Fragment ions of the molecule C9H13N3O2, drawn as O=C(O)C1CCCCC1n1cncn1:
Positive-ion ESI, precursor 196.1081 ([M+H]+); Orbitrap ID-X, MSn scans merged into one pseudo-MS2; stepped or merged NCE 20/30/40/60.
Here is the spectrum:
43.029 (2), 70.040 (100), 79.054 (7), 81.070 (18), 86.003 (6), 107.000 (3), 112.039 (11), 122.024 (2), 196.108 (45)
